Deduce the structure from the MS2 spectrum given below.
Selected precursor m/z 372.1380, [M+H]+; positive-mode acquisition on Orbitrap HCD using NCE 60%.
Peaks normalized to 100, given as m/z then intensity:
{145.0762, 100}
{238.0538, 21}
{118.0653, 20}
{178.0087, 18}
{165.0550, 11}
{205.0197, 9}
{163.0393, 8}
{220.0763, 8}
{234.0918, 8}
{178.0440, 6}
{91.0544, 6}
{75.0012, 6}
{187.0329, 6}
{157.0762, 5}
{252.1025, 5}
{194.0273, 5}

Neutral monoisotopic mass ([M+H]+): 372.1380 - 1.0073 = 371.1307 Da
There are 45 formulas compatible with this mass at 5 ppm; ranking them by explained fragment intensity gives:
C19H21N3O3S +1.0 ppm, 100%
C16H22FN3O4S -2.1 ppm, 91%
C11H17N9O6 +1.5 ppm, 86%
C19H21N3O3S is favoured by the fragmentation data (+1.0 ppm; RDBE 11).
Observed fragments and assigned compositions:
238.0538 C11H12NO3S+, loss of C8H10N2
234.0918 C16H12NO+, loss of C3H10N2O2S
205.0197 C10H7NO2S+, loss of C9H15N2O
178.0440 C8H8N3S+, loss of C11H14O3
165.0550 C9H9O3+, loss of C10H13N3S
163.0393 C9H7O3+, loss of C10H15N3S
145.0762 C9H9N2+, loss of C10H13NO3S
118.0653 C8H8N+, loss of C11H14N2O3S
91.0544 C7H7+, loss of C12H15N3O3S; benzyl/tropylium
Chemotaxonomic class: Anisoles
Best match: COc1cc(C2CC(c3ccccc3)=NN2C(N)=S)cc(OC)c1OC [C19H21N3O3S]
Exact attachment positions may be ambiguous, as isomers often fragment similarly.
